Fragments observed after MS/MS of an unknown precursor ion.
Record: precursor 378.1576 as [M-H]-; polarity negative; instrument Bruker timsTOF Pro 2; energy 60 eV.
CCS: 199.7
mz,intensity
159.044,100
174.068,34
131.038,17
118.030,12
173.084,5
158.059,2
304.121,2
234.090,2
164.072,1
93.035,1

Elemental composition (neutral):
C20H21N5O3
What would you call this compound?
N-ethyl-3-{2-[4-(1-methyl-1H-1,2,4-triazol-5-yl)phenoxy]acetamido}benzamide
Proposed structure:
CCNC(=O)c1cccc(NC(=O)COc2ccc(-c3ncnn3C)cc2)c1
